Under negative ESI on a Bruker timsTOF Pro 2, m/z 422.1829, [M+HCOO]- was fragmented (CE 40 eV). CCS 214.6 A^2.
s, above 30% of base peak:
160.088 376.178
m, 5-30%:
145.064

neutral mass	377.1852
candidate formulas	C21H23N5O2 (-1.3 ppm), C15H28ClF4N3O (-2.7 ppm), C13H24FN7O5 (+6.4 ppm); 59 CHNOPSFCl formulas within 10 ppm
formula	C21H23N5O2
precursor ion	C22H24N5O4-
fragments	376.178 C21H22N5O2-, 160.088 C9H10N3-, 145.064 C10H9O-
groups	amide, lactam, benzene ring, pyridine, pyrazole
smiles	N(Cc1ccc(N2CCCC2=O)cc1)C(=O)c1cc2c(C)nn(C)c2nc1C
